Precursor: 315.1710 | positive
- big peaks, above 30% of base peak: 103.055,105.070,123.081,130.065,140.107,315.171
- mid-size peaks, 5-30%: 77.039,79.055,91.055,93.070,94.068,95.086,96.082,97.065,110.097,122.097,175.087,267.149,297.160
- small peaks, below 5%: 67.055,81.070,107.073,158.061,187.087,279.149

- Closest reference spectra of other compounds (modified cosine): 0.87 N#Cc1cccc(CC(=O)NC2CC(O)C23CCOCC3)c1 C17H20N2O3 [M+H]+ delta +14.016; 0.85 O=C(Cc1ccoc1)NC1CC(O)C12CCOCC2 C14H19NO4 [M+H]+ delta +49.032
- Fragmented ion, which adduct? [M+H]+
- Chemical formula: C18H22N2O3
- How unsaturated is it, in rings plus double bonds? 9
- Give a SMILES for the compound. N#CCc1ccccc1CC(=O)NC1CC(O)C12CCOCC2
- Compound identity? 2-[2-(cyanomethyl)phenyl]-N-[(1R,3R)-3-hydroxy-7-oxaspiro[3.5]nonan-1-yl]acetamide
- MS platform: Bruker timsTOF Pro 2
- Collision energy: stepped 20/40/60 eV
- CCS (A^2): 169.3
